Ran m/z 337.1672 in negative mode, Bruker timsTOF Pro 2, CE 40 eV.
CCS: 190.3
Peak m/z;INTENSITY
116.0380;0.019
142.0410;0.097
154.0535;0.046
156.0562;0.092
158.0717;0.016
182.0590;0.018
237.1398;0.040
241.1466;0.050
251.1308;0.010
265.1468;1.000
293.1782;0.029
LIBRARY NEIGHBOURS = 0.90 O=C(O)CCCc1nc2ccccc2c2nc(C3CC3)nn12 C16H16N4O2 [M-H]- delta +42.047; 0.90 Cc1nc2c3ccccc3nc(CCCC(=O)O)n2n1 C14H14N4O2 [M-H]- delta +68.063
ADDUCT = [M-H]-
NEUTRAL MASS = 338.1743
FORMULA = C19H22N4O2
FRAGMENTS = 265.1468 C16H17N4-, 241.1466 C14H17N4-
SMILES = c12ccccc1nc(CCCC(=O)O)n1nc(C3CCCCC3)nc21
